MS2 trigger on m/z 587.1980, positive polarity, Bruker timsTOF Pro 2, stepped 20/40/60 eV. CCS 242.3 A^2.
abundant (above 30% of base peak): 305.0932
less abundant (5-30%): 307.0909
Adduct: [2M+Na]+
Neutral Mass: 282.1038
Formula: C13H18N2O3S
Fragments: 305.0932 C13H18N2NaO3S+
